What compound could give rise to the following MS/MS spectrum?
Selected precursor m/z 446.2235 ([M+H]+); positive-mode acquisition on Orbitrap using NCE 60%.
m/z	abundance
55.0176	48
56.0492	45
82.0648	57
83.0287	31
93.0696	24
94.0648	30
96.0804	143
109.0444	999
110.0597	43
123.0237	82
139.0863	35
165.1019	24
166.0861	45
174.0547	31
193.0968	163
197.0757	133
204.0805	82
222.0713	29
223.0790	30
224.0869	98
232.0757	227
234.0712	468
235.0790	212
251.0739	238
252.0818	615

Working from [M+H]+: M = 446.2235 - 1.0073 = 445.2162 Da.
Accurate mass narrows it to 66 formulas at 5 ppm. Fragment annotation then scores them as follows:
C27H28FN3O2 -0.7 ppm, 100%
C18H30F2N7O2P -1.0 ppm, 95%
C20H25F2N9O +2.7 ppm, 94%
Formula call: C27H28FN3O2 | -0.7 ppm | RDBE 15
Here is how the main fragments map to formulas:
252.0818 C16H11FNO+, loss of C11H18N2O
251.0739 C16H10FNO+, loss of C11H19N2O
235.0790 C16H10FN+, loss of C11H19N2O2
234.0712 C16H9FN+, loss of C11H20N2O2
232.0757 C16H10NO+, loss of C11H19FN2O
224.0869 C15H11FN+, loss of C12H18N2O2
193.0968 C10H13N2O2+, loss of C17H16FN
109.0444 C7H6F+, loss of C20H23N3O2; fluorobenzyl
96.0804 C6H10N+, loss of C21H19FN2O2
For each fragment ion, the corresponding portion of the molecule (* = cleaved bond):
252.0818 *C(=O)c1cc2ccccc2n1Cc1ccccc1F
251.0739 *C(=O)c1cc2ccccc2n1Cc1ccccc1F
232.0757 *C(=O)c1cc2ccccc2n1Cc1ccccc1*
224.0869 *c1cc2ccccc2n1Cc1ccccc1F
The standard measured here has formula C27H28FN3O2 and structure O=C(c1cc2ccccc2n1Cc1ccccc1F)N1CCC2C(CCC(=O)N2C2CC2)C1.
